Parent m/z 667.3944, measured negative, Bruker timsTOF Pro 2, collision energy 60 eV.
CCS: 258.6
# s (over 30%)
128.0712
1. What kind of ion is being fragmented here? [2M-H]-
2. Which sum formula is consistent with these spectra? C17H26N4O3
3. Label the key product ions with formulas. 128.0712 C6H10NO2-
4. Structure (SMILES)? Cn1cc(NC(=O)N2CCC(C)(C(=O)O)C2)c(C2CCCCC2)n1
5. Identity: 1-[(3-cyclohexyl-1-methyl-1H-pyrazol-4-yl)carbamoyl]-3-methylpyrrolidine-3-carboxylic acid
